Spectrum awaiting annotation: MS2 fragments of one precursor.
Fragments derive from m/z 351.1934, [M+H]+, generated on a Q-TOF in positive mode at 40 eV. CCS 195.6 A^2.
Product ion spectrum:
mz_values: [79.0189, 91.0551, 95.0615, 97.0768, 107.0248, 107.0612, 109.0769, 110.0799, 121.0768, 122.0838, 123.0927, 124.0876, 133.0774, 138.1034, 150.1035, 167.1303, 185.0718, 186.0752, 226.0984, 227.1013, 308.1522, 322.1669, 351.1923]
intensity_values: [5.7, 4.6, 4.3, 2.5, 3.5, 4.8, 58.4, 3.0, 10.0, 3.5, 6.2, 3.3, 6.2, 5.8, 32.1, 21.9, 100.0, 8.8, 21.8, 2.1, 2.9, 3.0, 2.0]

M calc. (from [M+H]+): 351.1934 - 1.0073 = 350.1861 Da
Accurate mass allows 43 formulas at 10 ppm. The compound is C19H22N6O (+1.8 ppm, 12 rings plus double bonds).
My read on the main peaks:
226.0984 C13H12N3O+, loss of C6H11N3
185.0718 C11H9N2O+, loss of C8H14N4
167.1303 C8H15N4+, loss of C11H8N2O
150.1035 C8H12N3+, loss of C11H11N3O
138.1034 C7H12N3+, loss of C12H11N3O
133.0774 C8H9N2+, loss of C11H14N4O
123.0927 C7H11N2+, loss of C12H12N4O
121.0768 C7H9N2+, loss of C12H14N4O
109.0769 C6H9N2+, loss of C13H14N4O
Fragments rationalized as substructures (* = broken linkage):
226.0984 *CN(C*)C(=O)c1cc(Cc2ccccc2)n[nH]1
185.0718 *C(=O)c1cc(Cc2ccccc2)n[nH]1
167.1303 *N1CC(N)C(c2cncn2C)C1
109.0769 *CC(*)c1cncn1C
Best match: C(c1ccccc1)c1cc(C(=O)N2CC(N)C(c3cncn3C)C2)[nH]n1 [C19H22N6O]
